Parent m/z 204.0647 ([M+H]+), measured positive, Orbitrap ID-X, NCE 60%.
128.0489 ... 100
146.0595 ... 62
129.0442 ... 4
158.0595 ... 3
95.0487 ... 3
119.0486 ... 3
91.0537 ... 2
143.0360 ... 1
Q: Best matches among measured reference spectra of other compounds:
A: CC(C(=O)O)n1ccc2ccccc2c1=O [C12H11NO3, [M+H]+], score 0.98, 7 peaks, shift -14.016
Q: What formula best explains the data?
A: C11H9NO3
Q: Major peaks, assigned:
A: 158.0595 C10H8NO+; 146.0595 C9H8NO+; 128.0489 C9H6N+
Q: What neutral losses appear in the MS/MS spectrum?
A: CH2O2 (formic acid (or H2O + CO)) to 158.0595
Q: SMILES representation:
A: O=C(O)Cn1ccc2ccccc2c1=O
Q: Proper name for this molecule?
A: 2-(1-OXOISOQUINOLIN-2(1H)-YL)ACETIC ACID
